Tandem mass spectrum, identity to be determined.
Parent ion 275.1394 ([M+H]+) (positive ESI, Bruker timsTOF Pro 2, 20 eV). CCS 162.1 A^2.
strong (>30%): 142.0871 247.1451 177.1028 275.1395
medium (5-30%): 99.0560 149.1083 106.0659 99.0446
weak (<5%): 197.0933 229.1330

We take [M+H]+, so the intact neutral weighs 275.1394 - 1.0073 = 274.1321 Da.
My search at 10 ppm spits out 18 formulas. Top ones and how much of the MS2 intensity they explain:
C8H18N8OS -1.1 ppm, 93%
C15H18N2O3 +1.4 ppm, 100%
C12H19FN2O4 -2.8 ppm, 77%
C9H19N6O2P +5.2 ppm, 100%
C8H15FN8O2 +7.0 ppm, 100%
Rather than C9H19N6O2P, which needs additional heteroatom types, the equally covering C15H18N2O3 is selected (+1.4 ppm, RDBE 8).
Fragment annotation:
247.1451 C14H19N2O2+, loss of carbon monoxide (CO)
197.0933 C9H13N2O3+, loss of benzene (C6H6)
177.1028 C10H13N2O+, loss of C5H6O2
149.1083 C9H13N2+, loss of C6H6O3
142.0871 C7H12NO2+, loss of C8H7NO
106.0659 C7H8N+, loss of C8H11NO3
99.0560 C4H7N2O+, loss of C11H12O2
99.0446 C5H7O2+, loss of C10H12N2O
For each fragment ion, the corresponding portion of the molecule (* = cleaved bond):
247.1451 *NCCN(C(=O)C1CCOC1)C(*)c1ccccc1
197.0933 *C1C(=O)NCCN1C(=O)C1CCOC1
177.1028 *N1CCNC(=O)C1c1ccccc1
142.0871 *CCN(*)C(=O)C1CCOC1
Answer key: 4-(oxolane-3-carbonyl)-3-phenylpiperazin-2-one (C15H18N2O3); SMILES O=C1NCCN(C(=O)C2CCOC2)C1c1ccccc1
